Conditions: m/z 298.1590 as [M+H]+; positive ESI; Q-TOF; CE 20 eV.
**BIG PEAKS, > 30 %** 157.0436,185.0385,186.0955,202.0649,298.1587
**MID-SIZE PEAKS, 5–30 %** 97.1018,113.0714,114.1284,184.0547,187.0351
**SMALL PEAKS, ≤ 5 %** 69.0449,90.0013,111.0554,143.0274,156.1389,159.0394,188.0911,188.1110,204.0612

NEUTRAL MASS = 297.1511
PRECURSOR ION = C14H24N3O2S+
FRAGMENTS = 202.0649 C7H12N3O2S+; 185.0385 C7H9N2O2S+; 157.0436 C6H9N2OS+
FORMULA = C14H23N3O2S
RDBE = 5
GROUPS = amide; thioether
SMILES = Cc1noc(C(C)SCC(=O)NC2CCC(C)CC2)n1
